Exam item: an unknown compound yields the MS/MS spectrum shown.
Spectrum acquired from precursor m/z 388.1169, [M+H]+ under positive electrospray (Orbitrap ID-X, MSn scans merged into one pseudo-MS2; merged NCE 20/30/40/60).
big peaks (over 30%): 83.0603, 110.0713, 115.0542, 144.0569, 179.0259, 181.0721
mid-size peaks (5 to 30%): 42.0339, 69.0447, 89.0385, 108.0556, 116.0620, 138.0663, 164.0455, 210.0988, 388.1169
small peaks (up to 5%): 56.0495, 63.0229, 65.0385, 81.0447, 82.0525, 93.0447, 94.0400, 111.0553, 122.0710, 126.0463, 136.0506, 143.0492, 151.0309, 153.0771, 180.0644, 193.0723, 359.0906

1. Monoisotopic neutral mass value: 387.1098
2. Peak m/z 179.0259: C10H8ClO+
3. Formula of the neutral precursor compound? C18H18ClN5O3
4. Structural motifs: amide, imide, urea, benzene ring, imidazole, aryl chloride
5. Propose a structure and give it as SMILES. Clc1ccc(C2CC2C(=O)NCC2(c3nccn3C)NC(=O)NC2=O)cc1
